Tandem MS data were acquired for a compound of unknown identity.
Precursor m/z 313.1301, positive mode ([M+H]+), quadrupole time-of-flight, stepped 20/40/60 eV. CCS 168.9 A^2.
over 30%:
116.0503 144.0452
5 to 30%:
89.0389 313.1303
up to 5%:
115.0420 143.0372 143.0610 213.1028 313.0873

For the [M+H]+ case the neutral comes to 313.1301 - 1.0073 = 312.1228 Da.
42 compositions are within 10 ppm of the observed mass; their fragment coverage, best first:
C9H16N10OS -0.3 ppm, 100%
C16H16N4O3 +1.9 ppm, 100%
C11H17ClN8O +4.6 ppm, 100%
Parsimony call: C16H16N4O3 (+1.9 ppm, RDBE 11) beats C9H16N10OS, which covers the fragments equally but needs more heteroatom kinds.
Main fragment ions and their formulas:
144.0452 C9H6NO+, loss of C7H11N3O2
116.0503 C8H6N+, loss of C8H11N3O3
Q: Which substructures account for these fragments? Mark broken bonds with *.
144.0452 *C(=O)c1cccc2cc[nH]c12
116.0503 *c1cccc2cc[nH]c12
Solution: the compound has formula C16H16N4O3 and SMILES O1CC(NC(=O)c2cccc3cc[nH]c23)C(Oc2cn[nH]c2)C1.
